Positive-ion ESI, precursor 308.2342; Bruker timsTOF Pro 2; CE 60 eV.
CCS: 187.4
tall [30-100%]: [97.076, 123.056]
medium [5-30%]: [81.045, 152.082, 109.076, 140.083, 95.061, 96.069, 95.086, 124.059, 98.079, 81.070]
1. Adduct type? [M+H]+
2. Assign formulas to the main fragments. 123.056 C6H7N2O+; 97.076 C5H9N2+; 81.045 C4H5N2+
3. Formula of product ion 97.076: C5H9N2+
4. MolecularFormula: C17H29N3O2
5. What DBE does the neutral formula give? 5
6. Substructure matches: amide; alcohol; pyrazole
7. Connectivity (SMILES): C1CC(O)(CNC(=O)c2cc(C)nn2C)CCC1C(C)(C)C
